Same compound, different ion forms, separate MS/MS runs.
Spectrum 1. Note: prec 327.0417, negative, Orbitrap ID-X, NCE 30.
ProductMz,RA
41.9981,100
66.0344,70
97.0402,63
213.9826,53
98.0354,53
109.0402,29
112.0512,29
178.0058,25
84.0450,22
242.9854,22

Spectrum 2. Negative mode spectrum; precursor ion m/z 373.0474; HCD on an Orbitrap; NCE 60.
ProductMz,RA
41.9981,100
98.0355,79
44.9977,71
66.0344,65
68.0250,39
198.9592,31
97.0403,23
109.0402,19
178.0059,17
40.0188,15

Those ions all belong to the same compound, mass 328.0490 from 327.0417 as [M-H]-, 328.0492 from 373.0474 as [M+HCOO]-.
{"formula": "C13H14Cl2N4O2", "fragments": "from the [M-H]- precursor, 213.9826 C9H6Cl2NO-; 98.0354 C3H4N3O-; 97.0402 C4H5N2O-; 66.0344 C4H4N-; 41.9981 CNO-", "smiles": "CC(NC(=O)Cn1cc(CO)nn1)c1ccc(Cl)cc1Cl"}
